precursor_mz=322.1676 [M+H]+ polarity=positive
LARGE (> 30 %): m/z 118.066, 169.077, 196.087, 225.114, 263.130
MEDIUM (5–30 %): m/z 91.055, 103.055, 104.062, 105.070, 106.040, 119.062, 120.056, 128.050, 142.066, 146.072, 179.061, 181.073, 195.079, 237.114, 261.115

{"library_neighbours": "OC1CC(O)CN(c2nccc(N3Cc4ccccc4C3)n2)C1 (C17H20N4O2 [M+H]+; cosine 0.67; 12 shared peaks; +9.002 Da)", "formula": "C18H19N5O", "fragments": "263.130 C16H15N4+, 225.114 C13H13N4+, 196.087 C12H10N3+", "smiles": "N#CCC1(O)CCN(c2nccc(N3Cc4ccccc4C3)n2)C1", "instrument": "Bruker timsTOF Pro 2", "collision_energy": "60 eV"}
